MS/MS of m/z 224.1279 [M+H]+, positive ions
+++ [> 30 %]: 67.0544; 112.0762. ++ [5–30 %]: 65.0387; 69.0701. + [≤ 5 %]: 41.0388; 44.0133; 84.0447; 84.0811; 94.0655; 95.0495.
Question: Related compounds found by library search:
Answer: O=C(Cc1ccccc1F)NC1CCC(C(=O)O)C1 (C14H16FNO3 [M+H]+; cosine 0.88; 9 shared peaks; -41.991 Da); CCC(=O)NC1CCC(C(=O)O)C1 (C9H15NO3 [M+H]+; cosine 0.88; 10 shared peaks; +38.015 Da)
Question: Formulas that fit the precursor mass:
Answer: C10H19F2NS (0.0 ppm), C12H17NO3 (-1.0 ppm), C6H18N5O2P (+3.6 ppm); 4 CHNOPSFCl formulas within 5 ppm
Question: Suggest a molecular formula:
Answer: C12H17NO3
Question: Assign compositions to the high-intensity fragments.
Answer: 112.0762 C6H10NO+; 69.0701 C5H9+; 67.0544 C5H7+
Question: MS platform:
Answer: Orbitrap ID-X
Question: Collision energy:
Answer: NCE 60
